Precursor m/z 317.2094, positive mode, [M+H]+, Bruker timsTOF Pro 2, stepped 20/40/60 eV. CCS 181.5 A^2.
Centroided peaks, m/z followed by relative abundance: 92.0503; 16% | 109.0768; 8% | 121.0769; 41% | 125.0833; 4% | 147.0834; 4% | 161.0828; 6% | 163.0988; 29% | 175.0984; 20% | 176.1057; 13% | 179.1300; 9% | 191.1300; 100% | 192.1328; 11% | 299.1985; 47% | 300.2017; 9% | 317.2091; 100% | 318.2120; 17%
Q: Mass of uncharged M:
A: 316.2012
Q: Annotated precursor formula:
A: C16H25N6O+
Q: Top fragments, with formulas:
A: 299.1985 C16H23N6+; 191.1300 C10H15N4+; 179.1300 C9H15N4+; 175.0984 C9H11N4+; 163.0988 C8H11N4+; 121.0769 C7H9N2+; 109.0768 C6H9N2+; 92.0503 C6H6N+
Q: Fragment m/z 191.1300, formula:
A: C10H15N4+
Q: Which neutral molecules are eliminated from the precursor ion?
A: H2O (water) to 299.1985
Q: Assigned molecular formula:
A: C16H24N6O
Q: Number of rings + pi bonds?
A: 8
Q: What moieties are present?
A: alcohol, aniline nitrogen, pyridine
Q: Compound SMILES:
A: Cc1ccnc(NCC2CC(c3nnc(N(C)C)[nH]3)CC2O)c1
